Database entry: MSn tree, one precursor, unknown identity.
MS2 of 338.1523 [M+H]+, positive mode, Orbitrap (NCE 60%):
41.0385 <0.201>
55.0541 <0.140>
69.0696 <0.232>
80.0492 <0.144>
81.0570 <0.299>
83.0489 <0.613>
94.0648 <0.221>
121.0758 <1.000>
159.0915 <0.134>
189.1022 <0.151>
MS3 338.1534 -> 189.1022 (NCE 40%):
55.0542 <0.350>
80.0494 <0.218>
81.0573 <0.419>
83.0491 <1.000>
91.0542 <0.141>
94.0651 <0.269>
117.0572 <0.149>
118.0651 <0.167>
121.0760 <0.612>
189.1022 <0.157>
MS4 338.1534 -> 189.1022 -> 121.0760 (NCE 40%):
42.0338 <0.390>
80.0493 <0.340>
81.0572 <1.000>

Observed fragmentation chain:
C16H24N3O3S+ -(C5H11NO2S)-> C11H13N2O+ -(C4H4O)-> C7H9N2+
What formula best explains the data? C16H23N3O3S. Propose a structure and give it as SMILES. CC1CC(NS(=O)(=O)c2cccc(N3CC4COCC4C3)n2)C1.
